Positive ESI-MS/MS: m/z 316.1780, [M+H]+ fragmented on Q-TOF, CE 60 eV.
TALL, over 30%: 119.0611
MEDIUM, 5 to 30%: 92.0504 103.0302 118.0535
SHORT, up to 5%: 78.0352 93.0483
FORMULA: C16H21N5O2
GROUPS: alcohol, secondary amine, nitrile
SMILES: Cc1noc(C2CC(O)C(CNCc3cc(C#N)n(C)c3)C2)n1
